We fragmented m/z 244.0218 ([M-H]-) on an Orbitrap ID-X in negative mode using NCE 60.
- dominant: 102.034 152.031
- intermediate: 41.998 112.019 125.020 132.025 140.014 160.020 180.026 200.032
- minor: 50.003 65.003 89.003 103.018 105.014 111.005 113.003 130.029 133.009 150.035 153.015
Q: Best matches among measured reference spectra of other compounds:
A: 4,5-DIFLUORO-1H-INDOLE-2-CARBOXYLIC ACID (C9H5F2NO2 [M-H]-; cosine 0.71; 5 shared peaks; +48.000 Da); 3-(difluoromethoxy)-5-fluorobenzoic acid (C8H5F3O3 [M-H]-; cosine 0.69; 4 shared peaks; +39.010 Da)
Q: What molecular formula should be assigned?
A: C10H6F3NO3
Q: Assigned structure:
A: Cc1cc(C(F)(F)F)c2cc(C(=O)O)oc2n1
